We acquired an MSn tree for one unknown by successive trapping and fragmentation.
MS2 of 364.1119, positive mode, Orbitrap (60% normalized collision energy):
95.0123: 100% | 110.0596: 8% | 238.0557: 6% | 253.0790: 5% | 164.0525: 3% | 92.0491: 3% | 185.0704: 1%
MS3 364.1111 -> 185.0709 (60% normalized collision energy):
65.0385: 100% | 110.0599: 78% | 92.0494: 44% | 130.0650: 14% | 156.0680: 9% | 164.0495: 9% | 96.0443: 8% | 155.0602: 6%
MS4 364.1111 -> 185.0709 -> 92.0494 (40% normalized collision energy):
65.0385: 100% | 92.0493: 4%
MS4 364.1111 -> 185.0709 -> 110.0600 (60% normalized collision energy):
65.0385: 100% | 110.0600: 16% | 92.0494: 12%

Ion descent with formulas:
C20H18N3O2S+ -(C9H9NOS)-> C11H9N2O+ -(C5H3NO)-> C6H6N+
ADDUCT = [M+H]+
FORMULA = C20H17N3O2S
SMILES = CCc1ccc2nc(N(Cc3ccccn3)C(=O)c3ccco3)sc2c1
